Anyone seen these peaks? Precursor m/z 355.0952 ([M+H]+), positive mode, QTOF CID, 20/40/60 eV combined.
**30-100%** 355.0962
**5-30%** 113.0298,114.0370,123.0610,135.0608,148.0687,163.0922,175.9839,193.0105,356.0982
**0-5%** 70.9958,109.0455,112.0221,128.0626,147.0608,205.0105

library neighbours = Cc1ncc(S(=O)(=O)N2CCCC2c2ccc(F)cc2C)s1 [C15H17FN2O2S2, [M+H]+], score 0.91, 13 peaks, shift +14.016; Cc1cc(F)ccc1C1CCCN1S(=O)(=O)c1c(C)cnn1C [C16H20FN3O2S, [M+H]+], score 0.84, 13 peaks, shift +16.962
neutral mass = 354.0872
formula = C16H19FN2O2S2
fragments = 175.9839 C5H6NO2S2+, 163.0922 C11H12F+, 148.0687 C10H9F+, 123.0610 C8H8F+, 113.0298 C5H7NS+
smiles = Cc1nc(C)c(S(=O)(=O)N2CCCC2c2ccc(F)cc2C)s1
